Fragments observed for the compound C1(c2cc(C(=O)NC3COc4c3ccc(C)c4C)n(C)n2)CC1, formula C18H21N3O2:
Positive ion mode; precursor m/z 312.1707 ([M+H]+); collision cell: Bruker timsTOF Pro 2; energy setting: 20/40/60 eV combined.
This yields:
166.0981 100
123.0922 23
95.0611 22
138.0667 16
312.1712 8
83.0613 3
119.0862 3
Ion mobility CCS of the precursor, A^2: 186.8
